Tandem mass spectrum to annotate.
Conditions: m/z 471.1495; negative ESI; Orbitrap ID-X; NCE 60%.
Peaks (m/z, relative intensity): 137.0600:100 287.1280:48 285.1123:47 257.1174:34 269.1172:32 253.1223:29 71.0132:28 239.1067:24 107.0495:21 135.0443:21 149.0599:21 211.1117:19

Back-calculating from [M+HCOO]-, 471.1495 - 44.9982 yields a neutral mass of 426.1513 Da.
Entry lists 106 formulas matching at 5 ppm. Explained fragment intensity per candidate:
C17H18N10O4 +0.1 ppm, 100%
C21H27FO6S +0.1 ppm, 100%
C25H22N4OS -0.3 ppm, 100%
C20H26O10 -3.1 ppm, 100%
Coverage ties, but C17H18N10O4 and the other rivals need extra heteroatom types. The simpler C20H26O10 is right (-3.1 ppm; RDBE 8).
Can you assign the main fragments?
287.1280 C17H19O4-, loss of C4H8O8
285.1123 C17H17O4-, loss of C4H10O8
257.1174 C16H17O3-, loss of C5H10O9
149.0599 C9H9O2-, loss of C12H18O10
137.0600 C8H9O2-, loss of C13H18O10
135.0443 C8H7O2-, loss of C13H20O10
107.0495 C7H7O-, loss of C14H20O11
71.0132 C3H3O2-, loss of C18H24O10
Each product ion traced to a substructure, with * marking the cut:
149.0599 *CC1C(C)=CC(=O)C(O)C1(*)C
137.0600 *C1C(C)=CC(=O)C(O)C1(*)C
135.0443 *C1C(C)=CC(=O)C(O)C1(*)C
We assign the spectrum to yadanziolide A, formula C20H26O10, SMILES CC1=CC(=O)C(O)C2(C)C1CC1OC(=O)C(O)C3(O)C4(CO)OCC13C2C(O)C4O.
Compound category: Lipids and lipid-like molecules / Prenol lipids
